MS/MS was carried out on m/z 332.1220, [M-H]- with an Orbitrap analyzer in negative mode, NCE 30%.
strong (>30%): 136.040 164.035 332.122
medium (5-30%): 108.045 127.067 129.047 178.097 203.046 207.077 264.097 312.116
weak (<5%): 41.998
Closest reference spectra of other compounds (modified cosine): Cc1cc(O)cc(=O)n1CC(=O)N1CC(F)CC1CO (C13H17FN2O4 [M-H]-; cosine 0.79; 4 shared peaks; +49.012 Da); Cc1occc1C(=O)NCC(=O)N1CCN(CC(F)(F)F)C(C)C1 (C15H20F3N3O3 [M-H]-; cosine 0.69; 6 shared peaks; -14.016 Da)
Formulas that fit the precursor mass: C12H15N9O3 (-1.5 ppm), C12H20F5N3S (-1.6 ppm), C14H18F3N3O3 (-2.3 ppm), C22H20ClN (+2.5 ppm); 26 CHNOPSFCl formulas within 5 ppm
MolecularFormula: C14H18F3N3O3
Give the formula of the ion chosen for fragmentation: C14H17F3N3O3-
Product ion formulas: 312.116 C14H16F2N3O3-, 164.035 C8H6NO3-, 136.040 C7H6NO2-
Which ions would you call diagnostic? 41.998 = cyanate
Groups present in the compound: amide; tertiary amine; piperazine; furan; trifluoromethyl
Proposed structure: CC(NC(=O)c1ccoc1)C(=O)N1CCN(CC(F)(F)F)CC1
